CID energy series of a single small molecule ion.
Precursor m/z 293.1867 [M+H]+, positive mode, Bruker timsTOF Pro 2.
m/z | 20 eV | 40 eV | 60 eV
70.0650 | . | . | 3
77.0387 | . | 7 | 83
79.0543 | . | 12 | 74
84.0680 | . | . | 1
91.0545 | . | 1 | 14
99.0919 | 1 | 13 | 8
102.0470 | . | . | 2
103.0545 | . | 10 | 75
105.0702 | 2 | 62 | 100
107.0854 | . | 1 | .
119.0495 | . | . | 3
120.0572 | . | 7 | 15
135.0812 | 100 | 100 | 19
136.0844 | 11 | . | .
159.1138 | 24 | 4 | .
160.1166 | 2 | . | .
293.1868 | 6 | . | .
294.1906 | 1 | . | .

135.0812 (C9H11O+) is most intense at low collision energy but is overtaken by 105.0702 (C8H9+) at high collision energy.
fragments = 159.1138 C7H15N2O2+, 135.0812 C9H11O+, 120.0572 C8H8O+, 105.0702 C8H9+, 103.0545 C8H7+, 99.0919 C5H11N2+, 91.0545 C7H7+, 79.0543 C6H7+
formula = C16H24N2O3
name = 3-{4-[1-(2-methoxyphenyl)ethyl]piperazin-1-yl}propanoic acid
smiles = COc1ccccc1C(C)N1CCN(CCC(=O)O)CC1
